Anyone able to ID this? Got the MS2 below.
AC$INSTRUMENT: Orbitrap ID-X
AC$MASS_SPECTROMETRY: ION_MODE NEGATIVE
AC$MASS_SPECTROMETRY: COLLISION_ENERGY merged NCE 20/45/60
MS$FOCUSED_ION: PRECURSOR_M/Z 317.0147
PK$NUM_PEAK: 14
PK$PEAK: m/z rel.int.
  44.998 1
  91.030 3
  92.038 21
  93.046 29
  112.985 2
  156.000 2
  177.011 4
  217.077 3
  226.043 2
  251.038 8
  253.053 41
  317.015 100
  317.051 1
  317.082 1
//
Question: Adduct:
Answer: [M-H]-
Question: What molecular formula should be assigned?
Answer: C15H11ClN2O2S
Question: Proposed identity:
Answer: 4-chloro-N-pyridin-3-ylnaphthalene-1-sulfonamide
Question: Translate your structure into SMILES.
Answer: O=S(=O)(Nc1cccnc1)c1ccc(Cl)c2ccccc12
